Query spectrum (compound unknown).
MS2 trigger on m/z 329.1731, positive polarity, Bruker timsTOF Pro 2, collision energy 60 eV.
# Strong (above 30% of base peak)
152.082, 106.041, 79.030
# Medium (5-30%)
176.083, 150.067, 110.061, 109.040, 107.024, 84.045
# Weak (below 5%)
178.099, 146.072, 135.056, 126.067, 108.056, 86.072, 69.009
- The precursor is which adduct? [M+H]+
- Exact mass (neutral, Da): 328.1648
- What's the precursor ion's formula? C16H21N6O2+
- Can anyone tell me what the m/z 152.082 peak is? C7H10N3O+
- Which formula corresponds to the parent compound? C16H20N6O2
- Double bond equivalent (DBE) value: 10
- SMILES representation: CCOc1cc(C)nc(N2CCN(C(=O)c3cnccn3)CC2)n1
